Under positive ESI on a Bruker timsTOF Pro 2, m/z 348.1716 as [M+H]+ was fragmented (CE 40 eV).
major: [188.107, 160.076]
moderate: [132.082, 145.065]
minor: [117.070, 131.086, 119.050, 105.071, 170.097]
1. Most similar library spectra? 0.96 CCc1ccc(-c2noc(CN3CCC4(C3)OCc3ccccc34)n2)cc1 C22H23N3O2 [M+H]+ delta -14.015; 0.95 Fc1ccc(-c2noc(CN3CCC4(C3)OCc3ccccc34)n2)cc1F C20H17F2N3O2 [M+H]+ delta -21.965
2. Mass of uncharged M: 347.1634
3. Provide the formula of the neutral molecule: C21H21N3O2
4. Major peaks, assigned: 188.107 C12H14NO+; 160.076 C10H10NO+; 145.065 C10H9O+; 132.082 C9H10N+; 131.086 C10H11+; 119.050 C8H7O+; 117.070 C9H9+
5. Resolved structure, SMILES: Cc1ccc(-c2noc(CN3CCC4(C3)OCc3ccccc34)n2)cc1
6. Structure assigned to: 1'-{[3-(4-methylphenyl)-1,2,4-oxadiazol-5-yl]methyl}-3H-spiro[2-benzofuran-1,3'-pyrrolidine]
